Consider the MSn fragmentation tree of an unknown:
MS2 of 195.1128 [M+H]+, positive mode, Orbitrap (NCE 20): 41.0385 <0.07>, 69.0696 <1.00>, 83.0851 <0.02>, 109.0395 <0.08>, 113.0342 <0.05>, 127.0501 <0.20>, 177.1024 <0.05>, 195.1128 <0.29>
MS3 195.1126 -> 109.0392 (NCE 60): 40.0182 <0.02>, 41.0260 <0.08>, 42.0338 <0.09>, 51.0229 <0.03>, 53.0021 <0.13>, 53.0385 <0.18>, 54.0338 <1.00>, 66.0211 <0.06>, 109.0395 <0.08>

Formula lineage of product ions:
C10H15N2O2+ -(C5H10O)-> C5H5N2O+
Formula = C10H14N2O2
Smiles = c1(C(=O)O)cc(C)n(C(C)C2CC2)n1
